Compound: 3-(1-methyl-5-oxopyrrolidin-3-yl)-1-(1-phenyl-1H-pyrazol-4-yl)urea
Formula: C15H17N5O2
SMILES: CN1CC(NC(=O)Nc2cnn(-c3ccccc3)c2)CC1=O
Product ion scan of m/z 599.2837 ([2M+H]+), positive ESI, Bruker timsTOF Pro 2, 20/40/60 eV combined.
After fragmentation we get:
98.061 21 C5H8NO+
141.066 2 C6H9N2O2+
160.089 9
186.068 6 C10H8N3O+
203.093 15 C10H11N4O+
300.146 100 C15H18N5O2+
